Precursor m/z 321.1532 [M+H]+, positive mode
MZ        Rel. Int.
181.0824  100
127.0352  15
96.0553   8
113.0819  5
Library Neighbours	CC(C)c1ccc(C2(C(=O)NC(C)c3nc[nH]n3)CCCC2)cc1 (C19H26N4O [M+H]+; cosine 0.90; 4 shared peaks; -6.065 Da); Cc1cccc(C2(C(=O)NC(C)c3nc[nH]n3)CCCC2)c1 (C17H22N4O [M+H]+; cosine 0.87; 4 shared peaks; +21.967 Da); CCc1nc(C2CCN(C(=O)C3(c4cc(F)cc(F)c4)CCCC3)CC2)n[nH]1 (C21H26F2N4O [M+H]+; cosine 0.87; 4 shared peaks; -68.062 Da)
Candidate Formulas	C11H16N10O2 (+0.5 ppm), C11H24N6OS2 (+1.9 ppm), C15H23ClF2N2O (-2.4 ppm), C16H18F2N4O (+3.3 ppm); 18 CHNOPSFCl formulas within 5 ppm
Formula	C16H18F2N4O
Smiles	CC(NC(=O)C1(c2ccc(F)cc2F)CCCC1)c1ncn[nH]1
Instrument	Orbitrap ID-X
Collision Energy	NCE 30
